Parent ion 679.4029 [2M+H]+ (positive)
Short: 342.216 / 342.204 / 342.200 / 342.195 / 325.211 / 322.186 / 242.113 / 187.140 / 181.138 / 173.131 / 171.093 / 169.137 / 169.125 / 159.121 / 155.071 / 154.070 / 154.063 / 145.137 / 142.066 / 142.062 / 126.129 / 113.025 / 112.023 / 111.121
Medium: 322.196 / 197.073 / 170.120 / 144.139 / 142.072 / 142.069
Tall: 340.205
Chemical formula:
C17H29N3O2S
SMILES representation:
CC(C)Cc1ncc(CNC(=O)N(C)CC2CCCCC2O)s1
Which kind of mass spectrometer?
Bruker timsTOF Pro 2
CE:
20/40/60 eV combined
Collision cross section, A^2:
265.2
